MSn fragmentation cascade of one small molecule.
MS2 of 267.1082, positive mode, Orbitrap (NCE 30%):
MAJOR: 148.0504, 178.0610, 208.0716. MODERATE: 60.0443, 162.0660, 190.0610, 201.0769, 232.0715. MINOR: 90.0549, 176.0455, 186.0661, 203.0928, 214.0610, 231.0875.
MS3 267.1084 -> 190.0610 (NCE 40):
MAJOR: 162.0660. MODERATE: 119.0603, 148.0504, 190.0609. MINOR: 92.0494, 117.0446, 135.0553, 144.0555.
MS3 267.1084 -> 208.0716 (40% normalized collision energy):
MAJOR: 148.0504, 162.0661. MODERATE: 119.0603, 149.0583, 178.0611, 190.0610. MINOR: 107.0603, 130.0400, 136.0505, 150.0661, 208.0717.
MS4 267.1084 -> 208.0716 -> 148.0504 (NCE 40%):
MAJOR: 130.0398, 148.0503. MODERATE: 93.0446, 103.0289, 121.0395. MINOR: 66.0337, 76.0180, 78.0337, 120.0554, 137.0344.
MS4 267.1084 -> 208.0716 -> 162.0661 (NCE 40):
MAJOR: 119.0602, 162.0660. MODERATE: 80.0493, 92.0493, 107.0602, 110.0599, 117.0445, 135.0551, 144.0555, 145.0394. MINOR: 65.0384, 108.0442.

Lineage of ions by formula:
C11H15N4O4+ -(C2H7NO2)-> C9H8N3O2+
C11H15N4O4+ -(C2H5NO)-> C9H10N3O3+ -(C2H4O2)-> C7H6N3O+
C11H15N4O4+ -(C2H5NO)-> C9H10N3O3+ -(CH2O2)-> C8H8N3O+
ADDUCT: [M+H]+
FORMULA: C11H14N4O4
SMILES: O=c1nc[nH]c2c(C3NC(CO)C(O)C3O)c[nH]c12
NAME: Forodesine
